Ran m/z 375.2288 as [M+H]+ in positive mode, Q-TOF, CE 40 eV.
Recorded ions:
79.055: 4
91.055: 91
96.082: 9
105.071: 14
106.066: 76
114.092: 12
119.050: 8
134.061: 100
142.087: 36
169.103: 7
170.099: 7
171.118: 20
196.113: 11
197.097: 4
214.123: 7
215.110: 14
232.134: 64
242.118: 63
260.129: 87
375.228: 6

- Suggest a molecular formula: C21H30N2O4
- Structure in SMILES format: CC1CN(Cc2ccc(C(=O)NC3CCC(C(=O)O)CC3)cc2)CC(C)O1
